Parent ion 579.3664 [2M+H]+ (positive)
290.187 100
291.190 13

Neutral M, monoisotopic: 289.1790. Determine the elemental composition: C16H23N3O2. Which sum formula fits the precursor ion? C32H47N6O4+. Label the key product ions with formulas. 290.187 C16H24N3O2+. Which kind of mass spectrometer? Bruker timsTOF Pro 2. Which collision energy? 20 eV. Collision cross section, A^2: 238.6.
